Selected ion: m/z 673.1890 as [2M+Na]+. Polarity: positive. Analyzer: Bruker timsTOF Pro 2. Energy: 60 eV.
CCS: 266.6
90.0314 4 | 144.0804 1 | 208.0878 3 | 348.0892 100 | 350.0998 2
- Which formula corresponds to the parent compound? C16H15N5OS
- What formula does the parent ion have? C32H30N10NaO2S2+
- Which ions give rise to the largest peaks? 348.0892 C16H15N5NaOS+
- Detected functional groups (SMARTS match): amide; benzene ring; thiazole
- Annotated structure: Cc1cnc(NC(=O)c2nc(C3CC3)n(-c3ccccc3)n2)s1
